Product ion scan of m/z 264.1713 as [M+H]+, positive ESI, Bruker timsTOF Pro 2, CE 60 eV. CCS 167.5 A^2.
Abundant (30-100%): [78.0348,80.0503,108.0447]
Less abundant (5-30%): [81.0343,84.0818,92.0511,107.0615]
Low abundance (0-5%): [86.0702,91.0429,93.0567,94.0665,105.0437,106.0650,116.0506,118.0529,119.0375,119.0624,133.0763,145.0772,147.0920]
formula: C14H21N3O2
smiles: CCC(C)C(=O)NCc1ccc(C(=O)N(C)C)nc1
